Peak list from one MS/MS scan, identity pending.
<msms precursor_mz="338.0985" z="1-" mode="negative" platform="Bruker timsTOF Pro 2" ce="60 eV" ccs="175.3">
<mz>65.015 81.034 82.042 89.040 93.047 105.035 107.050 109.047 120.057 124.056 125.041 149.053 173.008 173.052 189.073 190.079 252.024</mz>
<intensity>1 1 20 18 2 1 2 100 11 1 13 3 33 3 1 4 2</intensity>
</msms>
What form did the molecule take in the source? [M-H]-
Anyone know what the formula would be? C15H18FN3O3S
Deduced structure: Cc1cc(F)cc(S(=O)(=O)Nc2ccnn2C2CCOCC2)c1
What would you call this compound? 3-fluoro-5-methyl-N-[1-(oxan-4-yl)-1H-pyrazol-5-yl]benzene-1-sulfonamide
